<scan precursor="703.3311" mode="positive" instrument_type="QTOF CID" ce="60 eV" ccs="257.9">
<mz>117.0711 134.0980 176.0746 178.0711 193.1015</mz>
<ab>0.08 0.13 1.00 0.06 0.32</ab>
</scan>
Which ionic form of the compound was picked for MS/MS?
[2M+H]+
Monoisotopic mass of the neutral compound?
351.1617
Assignment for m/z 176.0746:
C7H14NO2S+
Neutral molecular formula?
C17H25N3O3S
What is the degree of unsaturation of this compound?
7
What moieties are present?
sulfonamide, urea, benzene ring, piperidine
Enter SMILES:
CS(=O)(=O)N1CCC(CNC(=O)NC2Cc3ccccc3C2)CC1
